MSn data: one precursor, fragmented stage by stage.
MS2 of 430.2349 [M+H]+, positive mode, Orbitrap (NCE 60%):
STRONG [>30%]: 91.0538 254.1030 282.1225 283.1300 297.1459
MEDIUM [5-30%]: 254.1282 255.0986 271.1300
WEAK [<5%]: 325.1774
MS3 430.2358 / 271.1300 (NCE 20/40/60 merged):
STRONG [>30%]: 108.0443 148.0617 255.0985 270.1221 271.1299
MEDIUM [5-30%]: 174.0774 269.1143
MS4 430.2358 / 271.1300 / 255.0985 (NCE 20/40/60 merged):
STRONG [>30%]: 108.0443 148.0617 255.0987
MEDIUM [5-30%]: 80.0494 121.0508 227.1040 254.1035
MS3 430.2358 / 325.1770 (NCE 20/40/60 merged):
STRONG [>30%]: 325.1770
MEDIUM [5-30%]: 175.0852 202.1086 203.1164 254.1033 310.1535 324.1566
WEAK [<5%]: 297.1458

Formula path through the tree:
C24H28N7O+, minus C11H13N gives C13H15N6O+, minus CH4 gives C12H11N6O+
C24H28N7O+, minus C7H7N gives C17H21N6O+
Q: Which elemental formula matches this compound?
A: C24H27N7O
Q: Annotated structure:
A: c1cc(Nc2nc(N3CCN(Cc4ccccc4)CC3)nc3c2cnn3C)ccc1OC
